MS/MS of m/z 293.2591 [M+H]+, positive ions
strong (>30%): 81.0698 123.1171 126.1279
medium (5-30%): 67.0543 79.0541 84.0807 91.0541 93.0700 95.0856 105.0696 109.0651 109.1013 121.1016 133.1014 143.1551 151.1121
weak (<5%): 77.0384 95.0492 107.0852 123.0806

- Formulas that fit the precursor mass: C18H32N2O (+1.2 ppm), C15H33FN2O2 (-2.7 ppm), C11H29FN8 (+6.5 ppm)
- Elemental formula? C18H32N2O
- Exercise: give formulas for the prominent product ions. 126.1279 C8H16N+; 123.1171 C9H15+; 81.0698 C6H9+
- From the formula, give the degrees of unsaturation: 4
- Structure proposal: CC(C)=CC1C(C(=O)NC2CCN(C(C)C)CC2)C1(C)C
- Instrument: Bruker timsTOF Pro 2
- CE: 40 eV
- CCS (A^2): 180.0
